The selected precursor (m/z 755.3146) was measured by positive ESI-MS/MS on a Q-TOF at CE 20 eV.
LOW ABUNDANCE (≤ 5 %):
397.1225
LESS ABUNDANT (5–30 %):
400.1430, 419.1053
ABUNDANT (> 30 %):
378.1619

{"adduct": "[2M+H]+", "neutral_mass": "377.1540", "formula": "C22H20FN3O2"}
